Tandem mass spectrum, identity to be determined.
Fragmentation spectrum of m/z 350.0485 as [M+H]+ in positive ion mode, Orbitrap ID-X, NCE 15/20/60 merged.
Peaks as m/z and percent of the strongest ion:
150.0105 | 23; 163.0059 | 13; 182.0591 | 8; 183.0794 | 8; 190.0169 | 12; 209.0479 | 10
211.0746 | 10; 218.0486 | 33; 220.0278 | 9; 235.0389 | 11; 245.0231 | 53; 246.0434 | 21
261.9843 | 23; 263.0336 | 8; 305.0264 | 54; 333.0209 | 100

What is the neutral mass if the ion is [M+H]+? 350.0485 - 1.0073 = 349.0412 Da.
56 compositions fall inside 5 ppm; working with C14H12ClN5O2S (+3.4 ppm; RDBE 11).
The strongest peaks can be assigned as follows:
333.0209 C14H10ClN4O2S+, loss of ammonia (H3N)
305.0264 C13H10ClN4OS+, loss of formamide (or NH3 + CO) (CH3NO)
261.9843 C11H5ClN3OS+, loss of C3H8N2O
245.0231 C11H6ClN4O+, loss of C3H7NOS
Fragment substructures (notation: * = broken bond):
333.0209 *C(=O)C(C)Sc1nc2c(cnn2-c2cccc(Cl)c2)c(=O)[nH]1
305.0264 *C(C)Sc1nc2c(cnn2-c2cccc(Cl)c2)c(=O)[nH]1
245.0231 *c1nc2c(cnn2-c2cccc(Cl)c2)c(=O)[nH]1
Compound: HS38. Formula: C14H12ClN5O2S. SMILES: CC(Sc1nc2c(cnn2-c2cccc(Cl)c2)c(=O)[nH]1)C(N)=O.
Chemical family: Azoles / Pyrazoles
